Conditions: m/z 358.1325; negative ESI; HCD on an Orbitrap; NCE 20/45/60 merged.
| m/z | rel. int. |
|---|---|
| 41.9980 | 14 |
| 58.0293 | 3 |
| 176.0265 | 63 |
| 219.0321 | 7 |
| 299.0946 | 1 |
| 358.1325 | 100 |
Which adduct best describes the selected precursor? [M-H]-. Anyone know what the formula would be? C19H22ClN3O2. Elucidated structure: CC(=O)NC1CCC(NC(=O)c2cc(-c3ccc(Cl)cc3)c[nH]2)CC1.
